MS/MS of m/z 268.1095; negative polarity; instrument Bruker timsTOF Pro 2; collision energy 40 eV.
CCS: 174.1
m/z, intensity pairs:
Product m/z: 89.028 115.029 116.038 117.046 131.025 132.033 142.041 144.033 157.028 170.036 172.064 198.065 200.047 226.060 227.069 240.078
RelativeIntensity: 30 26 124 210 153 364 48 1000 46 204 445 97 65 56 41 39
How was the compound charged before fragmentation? [M-H]-
Monoisotopic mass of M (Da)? 269.1164
Elemental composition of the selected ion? C15H14N3O2-
Proposed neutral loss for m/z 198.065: C4H6O
Elemental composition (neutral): C15H15N3O2
Annotation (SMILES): C(C)#CCNC(=O)c1ccc2[nH]c(=O)n(C3CC3)c2c1
